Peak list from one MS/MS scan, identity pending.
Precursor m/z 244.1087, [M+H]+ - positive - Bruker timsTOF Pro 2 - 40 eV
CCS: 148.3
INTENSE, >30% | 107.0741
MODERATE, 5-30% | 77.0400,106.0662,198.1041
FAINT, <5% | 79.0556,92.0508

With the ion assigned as [M+H]+, the free molecule has mass 244.1087 - 1.0073 = 243.1014.
There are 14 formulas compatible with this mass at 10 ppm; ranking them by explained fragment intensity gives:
C10H14FN3O3 -2.0 ppm, 100%
C13H13N3O2 +2.7 ppm, 100%
C11H18NO3P -4.1 ppm, 100%
C12H18ClNO2 -4.9 ppm, 100%
Equal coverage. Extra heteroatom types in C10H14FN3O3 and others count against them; C13H13N3O2 stands (+2.7 ppm, RDBE 9).
So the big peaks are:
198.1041 C12H12N3+, loss of formic acid (or H2O + CO) (CH2O2)
107.0741 C7H9N+, loss of C6H5N2O2
106.0662 C7H8N+, loss of C6H6N2O2
77.0400 C6H5+, loss of C7H9N3O2
Explained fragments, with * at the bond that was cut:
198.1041 *c1cccc(NCc2cccc(C)n2)n1
107.0741 *Cc1cccc(C)n1
106.0662 *Cc1cccc(C)n1
Hence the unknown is c1(NCc2cccc(C)n2)cccc(C(=O)O)n1, corresponding to C13H13N3O2.
